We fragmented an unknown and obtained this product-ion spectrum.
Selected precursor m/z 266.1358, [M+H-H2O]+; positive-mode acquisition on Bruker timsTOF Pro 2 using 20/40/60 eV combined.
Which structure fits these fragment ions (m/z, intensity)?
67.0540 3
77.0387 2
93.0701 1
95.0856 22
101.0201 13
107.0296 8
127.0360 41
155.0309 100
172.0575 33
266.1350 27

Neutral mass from [M+H-H2O]+: 266.1358 + 17.0033 = 283.1391 Da.
Considering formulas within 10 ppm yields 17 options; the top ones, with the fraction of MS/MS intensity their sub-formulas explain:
C10H17N7O3 -0.7 ppm, 96%
C15H19F2NO2 +2.5 ppm, 100%
C8H16F3N7O +7.9 ppm, 96%
C10H22FN3O3S +8.8 ppm, 95%
C10H17N7O3 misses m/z 107.0296; C15H19F2NO2 gets it as C7H4F+.
Top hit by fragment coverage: C15H19F2NO2 [+2.5 ppm, RDBE 6]
Main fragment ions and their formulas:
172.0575 C8H8F2NO+, loss of C7H10
155.0309 C8H5F2O+, loss of C7H13N
127.0360 C7H5F2+, loss of C8H13NO
107.0296 C7H4F+, loss of C8H14FNO
95.0856 C7H11+, loss of C8H7F2NO
67.0540 C5H7+, loss of C10H11F2NO
We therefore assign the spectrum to Cc1cc(C(=O)NC2CCCC2(C)CO)c(F)cc1F, a compound of formula C15H19F2NO2.
